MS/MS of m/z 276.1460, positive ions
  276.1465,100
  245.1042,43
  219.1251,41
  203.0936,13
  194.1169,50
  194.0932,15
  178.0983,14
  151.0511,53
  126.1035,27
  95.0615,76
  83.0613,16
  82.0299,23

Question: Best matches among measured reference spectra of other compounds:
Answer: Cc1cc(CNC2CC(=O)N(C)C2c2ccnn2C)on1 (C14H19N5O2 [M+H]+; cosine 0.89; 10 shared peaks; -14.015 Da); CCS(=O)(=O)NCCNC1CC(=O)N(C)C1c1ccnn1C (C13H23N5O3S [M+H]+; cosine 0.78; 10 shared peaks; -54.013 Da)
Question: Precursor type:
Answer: [M+H]+
Question: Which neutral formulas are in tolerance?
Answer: C8H20F3N5S (-1.6 ppm), C13H17N5O2 (+1.8 ppm), C13H25NOS2 (+3.5 ppm), C10H21ClF3N3 (+4.0 ppm), C12H22ClN3O2 (-4.8 ppm); 11 CHNOPSFCl formulas within 10 ppm
Question: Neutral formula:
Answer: C13H17N5O2
Question: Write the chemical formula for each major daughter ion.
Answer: 245.1042 C12H13N4O2+, 219.1251 C11H15N4O+, 151.0511 C7H7N2O2+, 126.1035 C6H12N3+, 95.0615 C5H7N2+
Question: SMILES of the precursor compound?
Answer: CN1C(=O)CC(NCc2ccno2)C1c1ccnn1C
Question: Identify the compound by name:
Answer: (4R,5R)-1-methyl-5-(1-methyl-1H-pyrazol-5-yl)-4-{[(1,2-oxazol-5-yl)methyl]amino}pyrrolidin-2-one
Question: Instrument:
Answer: Bruker timsTOF Pro 2
Question: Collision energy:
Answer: stepped 20/40/60 eV
Question: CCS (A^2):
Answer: 159.2
